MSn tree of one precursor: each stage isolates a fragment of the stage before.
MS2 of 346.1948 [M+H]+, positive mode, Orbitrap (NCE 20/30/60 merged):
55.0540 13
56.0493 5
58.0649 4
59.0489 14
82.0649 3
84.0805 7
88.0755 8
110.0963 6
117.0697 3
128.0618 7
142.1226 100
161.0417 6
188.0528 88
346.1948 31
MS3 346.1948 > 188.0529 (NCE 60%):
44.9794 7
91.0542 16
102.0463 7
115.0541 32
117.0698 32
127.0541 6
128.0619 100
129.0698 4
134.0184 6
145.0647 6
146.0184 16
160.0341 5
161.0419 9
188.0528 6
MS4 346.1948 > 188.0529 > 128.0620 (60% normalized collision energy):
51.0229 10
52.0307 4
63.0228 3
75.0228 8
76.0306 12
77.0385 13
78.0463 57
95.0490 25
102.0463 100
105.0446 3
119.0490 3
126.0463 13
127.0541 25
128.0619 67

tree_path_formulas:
C19H28N3OS+ -(C8H18N2O)-> C11H10NS+ -(CH2NS)-> C10H8+
Q: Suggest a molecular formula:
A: C19H27N3OS
Q: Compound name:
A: 1-(2-methoxyethyl)-N-{[4-(4-methyl-1,3-thiazol-5-yl)phenyl]methyl}piperidin-4-amine
Q: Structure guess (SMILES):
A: COCCN1CCC(NCc2ccc(-c3scnc3C)cc2)CC1
